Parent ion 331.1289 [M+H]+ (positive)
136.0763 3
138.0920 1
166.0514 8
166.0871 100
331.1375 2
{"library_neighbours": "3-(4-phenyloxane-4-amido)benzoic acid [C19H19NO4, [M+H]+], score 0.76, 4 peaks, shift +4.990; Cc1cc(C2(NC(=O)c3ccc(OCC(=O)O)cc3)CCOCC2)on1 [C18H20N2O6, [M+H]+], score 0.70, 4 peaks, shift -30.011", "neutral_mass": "330.1216", "formula": "C17H18N2O5", "smiles": "Cc1cc(C2(NC(=O)c3cccc(C(=O)O)c3)CCOCC2)on1", "instrument": "Orbitrap ID-X", "collision_energy": "15% (normalized)"}
